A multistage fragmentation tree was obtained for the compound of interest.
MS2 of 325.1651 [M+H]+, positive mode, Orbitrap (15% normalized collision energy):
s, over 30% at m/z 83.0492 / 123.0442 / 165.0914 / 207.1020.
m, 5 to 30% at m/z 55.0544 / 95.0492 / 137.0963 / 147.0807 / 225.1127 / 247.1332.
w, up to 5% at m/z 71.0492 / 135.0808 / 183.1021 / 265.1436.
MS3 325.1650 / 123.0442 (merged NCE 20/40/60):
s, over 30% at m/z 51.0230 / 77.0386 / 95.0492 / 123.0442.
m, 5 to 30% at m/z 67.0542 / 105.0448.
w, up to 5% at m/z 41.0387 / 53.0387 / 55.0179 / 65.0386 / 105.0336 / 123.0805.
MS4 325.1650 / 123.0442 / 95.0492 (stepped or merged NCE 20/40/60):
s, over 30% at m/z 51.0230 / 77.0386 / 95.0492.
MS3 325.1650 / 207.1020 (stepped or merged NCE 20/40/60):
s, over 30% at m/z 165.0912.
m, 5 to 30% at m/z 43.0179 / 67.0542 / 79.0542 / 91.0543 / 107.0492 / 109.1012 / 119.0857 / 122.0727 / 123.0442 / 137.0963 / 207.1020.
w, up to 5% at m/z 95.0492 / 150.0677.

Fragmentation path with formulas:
C17H25O6+, minus C10H18O4 gives C7H7O2+, minus CO gives C6H7O+
C17H25O6+, minus C5H10O3 gives C12H15O3+
Question: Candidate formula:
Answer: C17H24O6
Question: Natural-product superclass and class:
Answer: Terpenoids; Sesquiterpenoids; Germacrane sesquiterpenoids
Question: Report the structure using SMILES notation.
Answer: CC=C(C)C(=O)OC1C=C(CO)C(=O)C(OC(C)=O)C1C(C)C
